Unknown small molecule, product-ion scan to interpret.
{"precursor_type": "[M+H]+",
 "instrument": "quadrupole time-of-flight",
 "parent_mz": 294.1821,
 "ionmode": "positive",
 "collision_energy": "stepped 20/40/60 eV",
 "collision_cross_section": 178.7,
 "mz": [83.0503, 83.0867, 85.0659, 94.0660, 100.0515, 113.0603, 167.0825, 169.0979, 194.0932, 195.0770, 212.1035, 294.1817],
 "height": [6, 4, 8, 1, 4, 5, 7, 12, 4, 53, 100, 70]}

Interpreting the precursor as [M+H]+ gives M = 294.1821 - 1.0073, i.e. 293.1748 Da.
My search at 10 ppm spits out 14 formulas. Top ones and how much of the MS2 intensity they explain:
C8H23N9OS +0.7 ppm, 100%
C13H28NO4P -2.6 ppm, 99%
C15H23N3O3 +3.0 ppm, 100%
Tied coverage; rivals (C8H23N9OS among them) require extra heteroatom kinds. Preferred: C15H23N3O3, +3.0 ppm, RDBE 6.
Key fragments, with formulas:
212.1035 C9H14N3O3+, loss of C6H10
195.0770 C9H11N2O3+, loss of C6H13N
169.0979 C8H13N2O2+, loss of C7H11NO
167.0825 C8H11N2O2+, loss of C7H13NO
85.0659 C5H9O+, loss of C10H15N3O2
83.0867 C6H11+, loss of C9H13N3O3
83.0503 C5H7O+, loss of C10H17N3O2
Rough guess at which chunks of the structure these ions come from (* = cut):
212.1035 *NC(=O)Cc1noc(C2CCOCC2)n1
195.0770 *C(=O)Cc1noc(C2CCOCC2)n1
169.0979 *Cc1noc(C2CCOCC2)n1
167.0825 *Cc1noc(C2CCOCC2)n1
Spectrum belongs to N-cyclohexyl-2-[5-(oxan-4-yl)-1,2,4-oxadiazol-3-yl]acetamide (C15H23N3O3); structure given as C(=O)(Cc1noc(C2CCOCC2)n1)NC1CCCCC1.
